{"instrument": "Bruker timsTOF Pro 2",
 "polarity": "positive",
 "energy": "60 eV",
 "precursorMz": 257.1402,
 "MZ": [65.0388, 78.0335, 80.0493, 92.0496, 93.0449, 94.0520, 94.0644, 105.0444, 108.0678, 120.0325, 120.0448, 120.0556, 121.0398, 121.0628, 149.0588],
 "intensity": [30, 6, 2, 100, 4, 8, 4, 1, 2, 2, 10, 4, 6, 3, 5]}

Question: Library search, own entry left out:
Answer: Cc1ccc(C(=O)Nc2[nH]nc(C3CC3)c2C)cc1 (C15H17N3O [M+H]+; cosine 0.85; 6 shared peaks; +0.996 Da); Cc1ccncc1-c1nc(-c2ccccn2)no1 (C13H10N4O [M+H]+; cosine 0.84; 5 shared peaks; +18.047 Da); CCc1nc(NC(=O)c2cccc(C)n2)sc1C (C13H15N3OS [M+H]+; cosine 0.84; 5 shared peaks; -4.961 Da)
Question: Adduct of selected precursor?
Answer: [M+H]+
Question: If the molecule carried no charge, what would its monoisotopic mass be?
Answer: 256.1324
Question: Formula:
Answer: C14H16N4O
Question: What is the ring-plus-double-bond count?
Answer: 9
Question: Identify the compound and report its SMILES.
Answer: Cc1ccc(C(=O)Nc2cccnc2N(C)C)cn1
Question: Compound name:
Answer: N-[2-(dimethylamino)pyridin-3-yl]-6-methylpyridine-3-carboxamide
